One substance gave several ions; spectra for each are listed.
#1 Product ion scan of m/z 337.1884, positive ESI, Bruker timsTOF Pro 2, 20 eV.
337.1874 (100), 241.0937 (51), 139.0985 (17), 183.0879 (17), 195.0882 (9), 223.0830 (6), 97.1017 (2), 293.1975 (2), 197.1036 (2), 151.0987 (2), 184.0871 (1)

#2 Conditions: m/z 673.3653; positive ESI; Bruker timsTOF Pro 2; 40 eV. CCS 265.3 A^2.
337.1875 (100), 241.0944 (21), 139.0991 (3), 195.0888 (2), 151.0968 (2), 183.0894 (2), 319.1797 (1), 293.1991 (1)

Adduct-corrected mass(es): 336.1811 from 337.1884 as [M+H]+, 336.1790 from 673.3653 as [2M+H]+.
Formula	C16H24N4O4
Fragments	from the [M+H]+ precursor, 241.0937 C9H13N4O4+; 223.0830 C9H11N4O3+; 195.0882 C8H11N4O2+; 183.0879 C7H11N4O2+; 139.0985 C6H11N4+
Smiles	C1C(C(=O)O)N(C(=O)COC2CCCCC2C)Cc2nnc(C)n21
